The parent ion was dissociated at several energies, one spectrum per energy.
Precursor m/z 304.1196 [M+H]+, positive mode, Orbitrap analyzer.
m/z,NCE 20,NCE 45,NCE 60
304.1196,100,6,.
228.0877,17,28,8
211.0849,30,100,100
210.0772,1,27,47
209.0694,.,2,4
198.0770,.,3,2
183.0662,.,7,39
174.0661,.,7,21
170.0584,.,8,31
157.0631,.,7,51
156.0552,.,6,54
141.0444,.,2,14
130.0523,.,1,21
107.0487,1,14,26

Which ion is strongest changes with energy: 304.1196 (C17H14N5O+) at the low end, 211.0849 (C11H9N5+) at the high end.
FORMULA: C17H13N5O
SMILES: c1ccc(OCc2nc3nccc(-c4cccnc4)n3n2)cc1
NAME: 2-(phenoxymethyl)-7-(pyridin-3-yl)[1,2,4]triazolo[1,5-a]pyrimidine
